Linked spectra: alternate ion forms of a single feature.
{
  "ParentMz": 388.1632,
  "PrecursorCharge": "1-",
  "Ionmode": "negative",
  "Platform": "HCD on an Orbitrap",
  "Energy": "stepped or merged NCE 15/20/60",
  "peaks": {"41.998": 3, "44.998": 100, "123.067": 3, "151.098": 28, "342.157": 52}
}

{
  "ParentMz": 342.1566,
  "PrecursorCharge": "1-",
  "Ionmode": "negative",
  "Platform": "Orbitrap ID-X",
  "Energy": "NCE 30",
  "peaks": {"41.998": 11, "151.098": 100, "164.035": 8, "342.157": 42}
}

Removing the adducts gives 343.1650 from 388.1632 as [M+HCOO]-; 343.1639 from 342.1566 as [M-H]-.
1. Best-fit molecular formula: C17H21N5O3
2. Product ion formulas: from the [M+HCOO]- precursor, 342.157 C17H20N5O3-, 44.998 CHO2-, 41.998 CNO-
3. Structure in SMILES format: CCNc1cc(NCCNC(=O)c2ccc3c(c2)OCO3)nc(C)n1
